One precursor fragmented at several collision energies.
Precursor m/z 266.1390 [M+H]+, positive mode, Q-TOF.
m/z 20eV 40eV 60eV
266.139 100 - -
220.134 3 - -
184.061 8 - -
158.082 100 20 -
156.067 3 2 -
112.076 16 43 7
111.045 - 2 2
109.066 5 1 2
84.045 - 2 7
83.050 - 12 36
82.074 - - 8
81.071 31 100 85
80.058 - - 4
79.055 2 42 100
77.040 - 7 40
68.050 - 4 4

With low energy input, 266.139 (C14H20NO4+) is the prominent product ion; with high energy input, 79.055 (C6H7+) is.
{"fragments": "158.082 C7H12NO3+, 112.076 C6H10NO+, 83.050 C5H7O+, 81.071 C6H9+, 79.055 C6H7+, 77.040 C6H5+", "formula": "C14H19NO4", "smiles": "O=C(C1CC2CC2C1)N1CC2CCOC2(C(=O)O)C1", "name": "(3aRS,6aRS)-5-[(1R,3r,5S)-bicyclo[3.1.0]hexane-3-carbonyl]-hexahydro-2H-furo[2,3-c]pyrrole-6a-carboxylic acid"}
